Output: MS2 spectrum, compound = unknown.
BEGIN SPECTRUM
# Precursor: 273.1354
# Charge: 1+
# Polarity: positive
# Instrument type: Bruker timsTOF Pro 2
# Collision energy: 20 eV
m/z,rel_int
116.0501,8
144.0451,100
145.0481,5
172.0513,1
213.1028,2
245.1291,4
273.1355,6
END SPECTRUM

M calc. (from [M+H]+): 273.1354 - 1.0073 = 272.1281 Da
Searched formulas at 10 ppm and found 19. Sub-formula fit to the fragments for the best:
C9H19F3N4S -0.5 ppm, 8%
C11H17FN4O3 -1.3 ppm, 9%
C6H18ClFN8O +1.9 ppm, 89%
C14H16N4O2 +2.9 ppm, 96%
C9H17ClN8 +6.1 ppm, 88%
Formula C14H16N4O2 matches the most product ion signal (+2.9 ppm, 9 rings plus double bonds).
Given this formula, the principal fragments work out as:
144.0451 C9H6NO+, loss of C5H11N3O
116.0501 C8H6N+, loss of C6H11N3O2
Record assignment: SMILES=COC1CCN(C(=O)c2cccc(-n3ccnn3)c2)C1; formula=C14H16N4O2
The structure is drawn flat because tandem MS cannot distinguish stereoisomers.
